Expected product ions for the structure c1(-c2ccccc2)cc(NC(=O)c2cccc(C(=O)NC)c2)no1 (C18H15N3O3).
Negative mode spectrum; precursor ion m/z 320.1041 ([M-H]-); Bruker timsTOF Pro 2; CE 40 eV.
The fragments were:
productMz = [158.0487, 202.0620, 145.0410, 215.0696, 132.0445, 144.0458, 185.0354, 320.1039]
rel = [100, 48, 7, 6, 4, 3, 3, 2]
annotation = ["C9H6N2O-", "C10H8N3O2-", "C8H5N2O-", "", "C8H6NO-", "C9H6NO-", "C10H5N2O2-", "C18H14N3O3-"]
CCS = 185.7
